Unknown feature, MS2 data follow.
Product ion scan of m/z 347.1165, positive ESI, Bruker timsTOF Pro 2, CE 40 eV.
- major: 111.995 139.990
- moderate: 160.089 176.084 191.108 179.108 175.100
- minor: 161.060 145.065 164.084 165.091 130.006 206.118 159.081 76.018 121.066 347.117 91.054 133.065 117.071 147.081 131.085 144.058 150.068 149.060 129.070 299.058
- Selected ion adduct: [M+H]+
- Elemental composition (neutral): C18H19ClN2O3
- Compound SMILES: O(C)c1cc2c(cc1OC)CCN(C(=O)c1ccc(Cl)cn1)CC2
